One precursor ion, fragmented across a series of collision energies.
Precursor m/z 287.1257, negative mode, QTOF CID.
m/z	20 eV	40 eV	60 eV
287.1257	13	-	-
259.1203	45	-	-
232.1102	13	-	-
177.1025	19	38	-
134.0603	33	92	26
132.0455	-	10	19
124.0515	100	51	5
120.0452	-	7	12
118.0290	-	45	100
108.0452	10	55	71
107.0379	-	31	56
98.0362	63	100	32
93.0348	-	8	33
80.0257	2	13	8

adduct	[M-H]-
fragments	177.1025 C10H13N2O-; 134.0603 C8H8NO-; 132.0455 C8H6NO-; 120.0452 C7H6NO-; 118.0290 C7H4NO-; 108.0452 C6H6NO-; 93.0348 C6H5O-
formula	C13H16N6O2
smiles	O=C(Cn1cnnn1)N1CCN(c2ccccc2O)CC1
